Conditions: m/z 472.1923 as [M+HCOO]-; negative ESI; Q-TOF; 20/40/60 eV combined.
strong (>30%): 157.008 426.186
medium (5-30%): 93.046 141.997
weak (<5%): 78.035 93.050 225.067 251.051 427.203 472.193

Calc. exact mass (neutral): 427.1930
What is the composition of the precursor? C24H30N3O5S-
Fragment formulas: 426.186 C23H28N3O3S-, 157.008 C5H5N2O2S-, 141.997 C5H4NO2S-
What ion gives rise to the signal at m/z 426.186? C23H28N3O3S-
Neutral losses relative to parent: CH2O2 (formic acid from the adduct) to 426.186
Write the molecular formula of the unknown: C23H29N3O3S
How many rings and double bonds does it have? 11
Functional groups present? amide; sulfonamide; benzene ring; pyridine; piperidine
What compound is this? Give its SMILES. CC(NC(=O)C1CCN(S(=O)(=O)c2cccnc2)CC1)c1ccc2c(c1)CCCC2
